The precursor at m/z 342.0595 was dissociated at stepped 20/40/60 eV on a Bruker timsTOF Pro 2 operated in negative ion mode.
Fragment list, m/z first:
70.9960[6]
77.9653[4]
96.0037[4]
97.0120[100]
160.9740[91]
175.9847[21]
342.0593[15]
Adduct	[M-H]-
Neutral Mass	343.0660
Precursor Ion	C13H16N3O4S2-
Fragments	175.9847 C5H6NO2S2-; 160.9740 C5H5O2S2-; 97.0120 C5H5S-
Formula	C13H17N3O4S2
Rdbe	7
Smiles	Cc1ccsc1S(=O)(=O)NC(C(=O)O)c1c(C)nn(C)c1C
